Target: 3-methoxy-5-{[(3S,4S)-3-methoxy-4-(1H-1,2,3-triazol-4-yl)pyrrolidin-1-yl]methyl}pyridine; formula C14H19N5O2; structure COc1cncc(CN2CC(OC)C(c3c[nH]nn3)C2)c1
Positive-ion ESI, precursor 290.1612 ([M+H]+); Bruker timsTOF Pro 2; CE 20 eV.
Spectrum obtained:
dominant (above 30% of base peak): [122.061, 124.076, 290.162]
intermediate (5-30%): [108.069, 112.076, 151.087, 167.093, 230.129, 258.135]
minor (below 5%): [80.049, 204.114]
